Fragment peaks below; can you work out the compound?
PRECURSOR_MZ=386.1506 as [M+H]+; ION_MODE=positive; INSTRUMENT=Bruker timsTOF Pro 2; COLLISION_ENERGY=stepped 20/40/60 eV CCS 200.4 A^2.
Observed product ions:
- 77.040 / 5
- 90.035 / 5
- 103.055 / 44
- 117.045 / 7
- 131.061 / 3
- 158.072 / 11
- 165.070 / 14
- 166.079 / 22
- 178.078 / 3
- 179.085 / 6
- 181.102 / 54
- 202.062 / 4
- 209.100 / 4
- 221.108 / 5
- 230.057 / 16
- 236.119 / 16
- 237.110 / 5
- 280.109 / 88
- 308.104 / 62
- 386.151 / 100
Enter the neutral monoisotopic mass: 385.1426
Report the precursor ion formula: C23H20N3O3+
Fragment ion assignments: 308.104 C17H14N3O3+, 280.109 C16H14N3O2+, 181.102 C14H13+
m/z 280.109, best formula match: C16H14N3O2+
Which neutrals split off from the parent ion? C6H6 (benzene) to 308.104
Indicative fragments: 77.040 = phenyl
Neutral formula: C23H19N3O3
Note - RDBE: 16
What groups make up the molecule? amide; benzene ring
SMILES: CC(C(=O)Nc1cccc(-c2noc(=O)[nH]2)c1)(c1ccccc1)c1ccccc1
